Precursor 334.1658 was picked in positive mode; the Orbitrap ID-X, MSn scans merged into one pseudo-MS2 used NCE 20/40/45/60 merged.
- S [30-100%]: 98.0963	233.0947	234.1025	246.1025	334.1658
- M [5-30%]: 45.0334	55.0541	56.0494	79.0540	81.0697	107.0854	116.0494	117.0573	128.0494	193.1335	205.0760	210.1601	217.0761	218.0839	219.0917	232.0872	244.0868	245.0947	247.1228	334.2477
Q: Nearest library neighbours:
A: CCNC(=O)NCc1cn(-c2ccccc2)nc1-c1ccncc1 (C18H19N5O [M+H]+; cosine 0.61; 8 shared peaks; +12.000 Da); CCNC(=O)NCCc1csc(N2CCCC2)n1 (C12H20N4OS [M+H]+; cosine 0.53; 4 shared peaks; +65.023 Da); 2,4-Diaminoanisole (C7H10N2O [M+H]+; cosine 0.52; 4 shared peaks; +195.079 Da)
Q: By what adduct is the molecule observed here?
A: [M+H]+
Q: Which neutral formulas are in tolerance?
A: C13H26F3NO3S (-0.1 ppm), C19H19N5O (-1.3 ppm), C14H19F4N5 (+2.6 ppm); 17 CHNOPSFCl formulas within 5 ppm
Q: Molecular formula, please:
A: C19H19N5O
Q: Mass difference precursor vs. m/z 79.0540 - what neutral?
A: C13H13N5O
Q: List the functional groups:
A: methoxy, benzene ring, pyrimidine
Q: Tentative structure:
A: C(CCOC)Nc1nc2c(-c3ccccc3)nnn2c2ccccc12
